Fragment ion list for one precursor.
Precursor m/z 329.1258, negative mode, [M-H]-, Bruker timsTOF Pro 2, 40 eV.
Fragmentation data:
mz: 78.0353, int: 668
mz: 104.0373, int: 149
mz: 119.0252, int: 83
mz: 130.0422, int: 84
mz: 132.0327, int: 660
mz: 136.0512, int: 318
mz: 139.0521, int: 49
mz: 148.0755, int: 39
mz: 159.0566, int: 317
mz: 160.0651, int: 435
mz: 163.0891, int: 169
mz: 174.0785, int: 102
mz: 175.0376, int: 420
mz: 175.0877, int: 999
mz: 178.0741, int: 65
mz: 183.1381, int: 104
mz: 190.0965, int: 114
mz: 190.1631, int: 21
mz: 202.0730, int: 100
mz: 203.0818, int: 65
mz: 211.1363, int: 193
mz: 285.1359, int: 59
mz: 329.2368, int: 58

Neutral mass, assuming [M-H]-: 329.1258 + 1.0073 = 330.1331 Da.
With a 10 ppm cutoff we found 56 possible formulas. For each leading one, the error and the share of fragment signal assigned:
C16H18N4O4 +0.8 ppm, 100%
C13H19FN4O5 -2.6 ppm, 100%
C14H23N2O5P -4.2 ppm, 100%
Coverage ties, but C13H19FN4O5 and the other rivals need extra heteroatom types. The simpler C16H18N4O4 is right (+0.8 ppm; RDBE 10).
Annotated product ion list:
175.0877 C10H11N2O-, loss of C6H6N2O3
163.0891 C9H11N2O-, loss of C7H6N2O3
160.0651 C9H8N2O-, loss of C7H9N2O3
159.0566 C9H7N2O-, loss of C7H10N2O3
136.0512 C6H6N3O-, loss of C10H11NO3
132.0327 C7H4N2O-, loss of C9H13N2O3
130.0422 C7H4N3-, loss of C9H13NO4
119.0252 C6H3N2O-, loss of C10H14N2O3
78.0353 C5H4N-, loss of C11H13N3O4
Product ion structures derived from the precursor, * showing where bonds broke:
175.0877 *c1cc(C(=O)NC(*)C(C)C)ccn1
163.0891 *C(c1nc(C2CC2)no1)C(C)C
136.0512 *NC(*)c1nc(C2CC2)no1
119.0252 *NC(=O)c1ccnc(*)c1
Answer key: 4-{[1-(3-cyclopropyl-1,2,4-oxadiazol-5-yl)-2-methylpropyl]carbamoyl}pyridine-2-carboxylic acid (C16H18N4O4); SMILES CC(C)C(NC(=O)c1ccnc(C(=O)O)c1)c1nc(C2CC2)no1
